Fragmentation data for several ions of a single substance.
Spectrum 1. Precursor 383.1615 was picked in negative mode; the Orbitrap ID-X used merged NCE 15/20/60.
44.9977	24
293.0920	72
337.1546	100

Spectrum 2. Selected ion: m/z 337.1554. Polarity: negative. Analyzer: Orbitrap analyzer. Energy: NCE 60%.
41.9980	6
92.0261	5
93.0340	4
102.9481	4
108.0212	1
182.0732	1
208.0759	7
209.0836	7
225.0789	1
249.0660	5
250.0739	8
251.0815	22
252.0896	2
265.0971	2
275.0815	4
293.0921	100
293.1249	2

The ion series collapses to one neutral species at 338.1633 from 383.1615 as [M+HCOO]-, 338.1627 from 337.1554 as [M-H]-.
Which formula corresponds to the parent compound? C20H22N2O3. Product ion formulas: from the [M-H]- precursor, 293.0921 C17H13N2O3-, 251.0815 C15H11N2O2-, 250.0739 C15H10N2O2-, 209.0836 C14H11NO-, 208.0759 C14H10NO-. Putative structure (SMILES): CC(=O)N1CCc2ccc(NC(=O)c3ccc(OC(C)C)cc3)cc21.
